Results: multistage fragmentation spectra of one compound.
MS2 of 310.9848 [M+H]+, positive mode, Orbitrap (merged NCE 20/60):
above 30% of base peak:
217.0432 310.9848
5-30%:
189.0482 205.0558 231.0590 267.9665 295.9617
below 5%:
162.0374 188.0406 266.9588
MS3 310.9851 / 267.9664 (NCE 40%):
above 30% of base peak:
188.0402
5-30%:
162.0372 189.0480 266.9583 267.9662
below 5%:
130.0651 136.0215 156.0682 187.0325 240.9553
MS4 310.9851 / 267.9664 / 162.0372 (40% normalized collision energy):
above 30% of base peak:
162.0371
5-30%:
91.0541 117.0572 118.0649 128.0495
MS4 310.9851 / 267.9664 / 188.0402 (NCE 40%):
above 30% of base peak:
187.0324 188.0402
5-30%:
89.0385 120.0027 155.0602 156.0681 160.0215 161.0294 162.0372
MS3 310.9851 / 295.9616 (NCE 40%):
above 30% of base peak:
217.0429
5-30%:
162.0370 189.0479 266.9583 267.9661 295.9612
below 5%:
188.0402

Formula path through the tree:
C12H12BrN2OS+, minus C2H3O gives C10H9BrN2S+, minus BrH gives C10H8N2S+
C12H12BrN2OS+, minus CH3 gives C11H9BrN2OS+
Q: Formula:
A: C12H11BrN2OS
Q: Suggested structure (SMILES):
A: C1CN=C2SC=C(c3ccc(OC)c(Br)c3)N12
Q: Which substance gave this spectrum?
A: 3-(3-bromo-4-methoxyphenyl)-5,6-dihydroimidazo[2,1-b][1,3]thiazole
